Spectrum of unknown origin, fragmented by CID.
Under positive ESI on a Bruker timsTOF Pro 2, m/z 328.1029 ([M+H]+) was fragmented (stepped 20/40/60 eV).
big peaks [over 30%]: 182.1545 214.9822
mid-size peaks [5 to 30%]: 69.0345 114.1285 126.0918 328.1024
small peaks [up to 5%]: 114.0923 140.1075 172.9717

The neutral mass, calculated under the [M+H]+ assumption, is 328.1029 - 1.0073 = 327.0956 Da.
The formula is C14H22BrN3O (+3.1 ppm, RDBE 5).
Taking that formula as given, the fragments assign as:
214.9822 C7H8BrN2O+, loss of C7H15N
182.1545 C11H20NO+, loss of C3H3BrN2
140.1075 C8H14NO+, loss of C6H9BrN2
126.0918 C7H12NO+, loss of C7H11BrN2
114.1285 C7H16N+, loss of C7H7BrN2O
114.0923 C6H12NO+, loss of C8H11BrN2
69.0345 C4H5O+, loss of C10H18BrN3
Explained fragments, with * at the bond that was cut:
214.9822 *C(=O)CC(C)n1cc(Br)cn1
182.1545 *C(C)CC(=O)N(CC)CCC1CC1
140.1075 *C(=O)N(CC)CCC1CC1
114.1285 *N(CC)CCC1CC1
The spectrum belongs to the C14H22BrN3O compound CCN(CCC1CC1)C(=O)CC(C)n1cc(Br)cn1.
